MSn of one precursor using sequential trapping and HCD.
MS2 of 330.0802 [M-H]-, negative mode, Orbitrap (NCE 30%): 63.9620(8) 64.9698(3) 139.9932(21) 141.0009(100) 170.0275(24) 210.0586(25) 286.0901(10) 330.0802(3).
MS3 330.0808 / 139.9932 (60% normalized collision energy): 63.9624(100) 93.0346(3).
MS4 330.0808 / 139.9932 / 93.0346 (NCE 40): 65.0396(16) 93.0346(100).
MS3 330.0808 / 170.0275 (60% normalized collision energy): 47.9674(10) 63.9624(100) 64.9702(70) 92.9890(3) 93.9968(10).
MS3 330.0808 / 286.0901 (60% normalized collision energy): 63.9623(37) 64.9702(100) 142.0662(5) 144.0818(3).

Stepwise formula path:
C17H16NO4S-, minus C11H12NO2 gives C6H4O2S-
C17H16NO4S-, minus C10H8O2 gives C7H8NO2S-
C17H16NO4S-, minus CO2 gives C16H16NO2S-
Question: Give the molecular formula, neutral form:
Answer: C17H17NO4S
Question: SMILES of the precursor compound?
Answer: O=S(=O)(c1ccc(C(=O)O)cc1)N(C)C1CCc2ccccc21
